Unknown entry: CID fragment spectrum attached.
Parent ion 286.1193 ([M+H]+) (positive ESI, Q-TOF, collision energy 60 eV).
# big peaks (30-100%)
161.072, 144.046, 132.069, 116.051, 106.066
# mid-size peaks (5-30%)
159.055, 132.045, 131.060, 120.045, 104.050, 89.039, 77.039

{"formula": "C15H15N3O3", "smiles": "O=C1CCC(C(=O)Nc2cccc(-c3ncco3)c2)CN1"}
